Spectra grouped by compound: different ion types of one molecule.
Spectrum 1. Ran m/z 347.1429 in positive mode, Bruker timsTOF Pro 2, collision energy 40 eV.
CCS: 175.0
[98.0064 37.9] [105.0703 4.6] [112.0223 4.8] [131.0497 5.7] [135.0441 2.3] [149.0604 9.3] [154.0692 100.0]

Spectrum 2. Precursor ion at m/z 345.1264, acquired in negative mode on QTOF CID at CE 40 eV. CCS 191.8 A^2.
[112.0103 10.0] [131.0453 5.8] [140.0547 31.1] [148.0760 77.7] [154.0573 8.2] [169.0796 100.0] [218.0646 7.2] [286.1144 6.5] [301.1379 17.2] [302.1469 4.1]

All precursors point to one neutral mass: 346.1356 from 347.1429 as [M+H]+, 346.1337 from 345.1264 as [M-H]-.
{"formula": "C18H22N2O3S", "fragments": "from the [M+H]+ precursor, 154.0692 C8H12NS+; 149.0604 C9H9O2+; 131.0497 C9H7O+; 105.0703 C8H9+; 98.0064 C4H4NS+", "smiles": "CC(C)(C)c1nc(CNC(=O)CCc2ccc(C(=O)O)cc2)cs1"}
